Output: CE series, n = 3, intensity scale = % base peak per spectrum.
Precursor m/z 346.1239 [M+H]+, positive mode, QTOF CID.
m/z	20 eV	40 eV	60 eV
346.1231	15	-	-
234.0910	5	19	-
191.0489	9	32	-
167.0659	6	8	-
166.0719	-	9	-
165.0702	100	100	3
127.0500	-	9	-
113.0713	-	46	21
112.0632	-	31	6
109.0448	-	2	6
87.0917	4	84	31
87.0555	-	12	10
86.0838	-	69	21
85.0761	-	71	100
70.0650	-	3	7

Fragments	234.0910 C8H16N3O3S+; 113.0713 C5H9N2O+; 112.0632 C5H8N2O+; 87.0917 C4H11N2+; 87.0555 C3H7N2O+; 86.0838 C4H10N2+; 85.0761 C4H9N2+
Formula	C14H20FN3O4S
Smiles	CS(=O)(=O)N1CCN(C(=O)NCCOc2ccc(F)cc2)CC1
